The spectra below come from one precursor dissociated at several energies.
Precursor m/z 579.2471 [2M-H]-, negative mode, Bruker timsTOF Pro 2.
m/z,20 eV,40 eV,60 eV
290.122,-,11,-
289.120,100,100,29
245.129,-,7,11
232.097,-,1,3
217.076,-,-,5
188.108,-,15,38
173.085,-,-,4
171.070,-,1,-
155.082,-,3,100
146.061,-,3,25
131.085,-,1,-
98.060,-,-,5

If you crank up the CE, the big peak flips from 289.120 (C15H17N2O4-) to 155.082 (C7H11N2O2-).
formula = C15H18N2O4
smiles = CNC(=O)C1(C(=O)N(C)Cc2ccc(C(=O)O)cc2)CC1
